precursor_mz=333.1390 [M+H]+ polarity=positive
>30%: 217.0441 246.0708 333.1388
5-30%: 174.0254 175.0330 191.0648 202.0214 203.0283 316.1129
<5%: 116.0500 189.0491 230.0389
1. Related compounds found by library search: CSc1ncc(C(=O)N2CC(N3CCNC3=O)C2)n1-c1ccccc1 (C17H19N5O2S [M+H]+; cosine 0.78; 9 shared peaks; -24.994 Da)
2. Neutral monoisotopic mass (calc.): 332.1307
3. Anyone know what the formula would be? C16H20N4O2S
4. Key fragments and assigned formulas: 246.0708 C12H12N3OS+, 217.0441 C11H9N2OS+, 175.0330 C9H7N2S+
5. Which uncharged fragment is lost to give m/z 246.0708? C4H9NO
6. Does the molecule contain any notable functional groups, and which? amide; thioether; benzene ring; imidazole
7. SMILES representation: CSc1ncc(C(=O)NCC(C)(C)C(N)=O)n1-c1ccccc1
8. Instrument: Bruker timsTOF Pro 2
9. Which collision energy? stepped 20/40/60 eV
10. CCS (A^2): 179.2
